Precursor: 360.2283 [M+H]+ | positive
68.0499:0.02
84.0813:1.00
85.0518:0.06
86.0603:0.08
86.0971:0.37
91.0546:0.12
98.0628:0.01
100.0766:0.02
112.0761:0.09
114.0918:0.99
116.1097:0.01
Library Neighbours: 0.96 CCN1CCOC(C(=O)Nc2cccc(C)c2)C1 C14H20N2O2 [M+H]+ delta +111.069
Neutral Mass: 359.2209
Formula: C20H29N3O3
Diagnostic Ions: 91.0546 = benzyl/tropylium; 84.0813 = tetrahydropyridinium (piperidine type)
Groups: amide; tertiary amine; benzene ring; piperidine; morpholine
Smiles: CCN1CCOC(C(=O)N2CCC(C(=O)NCc3ccccc3)CC2)C1
Instrument: Bruker timsTOF Pro 2
Collision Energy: 60 eV
Ccs: 190.5
